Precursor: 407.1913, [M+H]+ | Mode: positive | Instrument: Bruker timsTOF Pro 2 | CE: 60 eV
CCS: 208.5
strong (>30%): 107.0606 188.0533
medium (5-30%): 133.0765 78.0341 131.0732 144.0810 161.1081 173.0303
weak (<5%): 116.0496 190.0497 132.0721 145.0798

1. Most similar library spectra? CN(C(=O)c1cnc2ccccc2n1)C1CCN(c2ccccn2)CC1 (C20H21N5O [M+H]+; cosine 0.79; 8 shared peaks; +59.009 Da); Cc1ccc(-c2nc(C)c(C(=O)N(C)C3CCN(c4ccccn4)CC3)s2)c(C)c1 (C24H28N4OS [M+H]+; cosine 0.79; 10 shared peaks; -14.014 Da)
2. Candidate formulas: C22H31ClN2OS (-1.3 ppm), C23H26N4OS (+3.2 ppm), C22H25F3N2O2 (-6.9 ppm), C10H31ClN10OS2 (+6.9 ppm); 126 CHNOPSFCl formulas within 10 ppm
3. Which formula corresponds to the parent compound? C23H26N4OS
4. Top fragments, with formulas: 188.0533 C11H10NS+, 173.0303 C10H7NS+, 161.1081 C10H13N2+, 144.0810 C10H10N+, 133.0765 C8H9N2+, 131.0732 C9H9N+, 107.0606 C6H7N2+, 78.0341 C5H4N+
5. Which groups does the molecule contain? amide, benzene ring, pyridine, piperidine, thiazole
6. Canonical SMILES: Cc1ccc(-c2ncc(C(=O)N(C)C3CCN(c4ccccn4)CC3)s2)c(C)c1
